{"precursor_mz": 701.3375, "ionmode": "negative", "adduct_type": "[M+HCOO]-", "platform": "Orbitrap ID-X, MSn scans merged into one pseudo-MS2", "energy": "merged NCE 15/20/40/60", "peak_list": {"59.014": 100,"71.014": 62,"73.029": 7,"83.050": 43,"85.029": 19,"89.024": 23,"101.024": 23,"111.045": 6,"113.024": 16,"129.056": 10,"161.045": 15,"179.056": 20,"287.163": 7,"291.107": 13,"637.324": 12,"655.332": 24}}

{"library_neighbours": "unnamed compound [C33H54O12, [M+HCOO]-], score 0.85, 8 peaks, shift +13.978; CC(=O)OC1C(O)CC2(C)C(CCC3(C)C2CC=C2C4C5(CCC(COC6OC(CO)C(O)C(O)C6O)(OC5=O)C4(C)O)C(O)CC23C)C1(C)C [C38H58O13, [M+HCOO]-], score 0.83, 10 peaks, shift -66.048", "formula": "C33H52O13", "rdbe": "8", "class": "Lipids and lipid-like molecules > Steroids and steroid derivatives > Steroidal glycosides", "smiles": "C1(CO)OC(OCC2(CO)CC2C(=O)C(C)(O)C2C(O)CC3C4CC=C5CC(O)CC(O)C5(C)C4C(O)CC32C)C(O)C(O)C1O"}
